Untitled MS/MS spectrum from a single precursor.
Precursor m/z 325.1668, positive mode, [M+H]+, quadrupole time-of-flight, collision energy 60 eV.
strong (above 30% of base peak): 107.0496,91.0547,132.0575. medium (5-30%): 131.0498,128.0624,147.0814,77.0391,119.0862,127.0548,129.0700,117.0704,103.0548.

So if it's [M+H]+, the molecule itself is 325.1668 - 1.0073 = 324.1595 Da.
33 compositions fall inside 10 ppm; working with C18H20N4O2 (+2.8 ppm; RDBE 11).
Fragment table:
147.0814 C10H11O+, loss of C8H10N4O
131.0498 C9H7O+, loss of C9H14N4O
128.0624 C10H8+, loss of C8H13N4O2
107.0496 C7H7O+, loss of C11H14N4O
91.0547 C7H7+, loss of C11H14N4O2; benzyl/tropylium
Possible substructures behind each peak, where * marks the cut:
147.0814 *CC(*)c1ccc(OCC)cc1
131.0498 *C(*)c1ccc(OCC)cc1
107.0496 *COc1ccc(*)cc1
Top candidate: 2-(4-ethoxyphenyl)-1-{3-methyl-[1,2]oxazolo[5,4-d]pyrimidin-4-yl}pyrrolidine, C18H20N4O2, SMILES CCOc1ccc(C2CCCN2c2ncnc3onc(C)c23)cc1
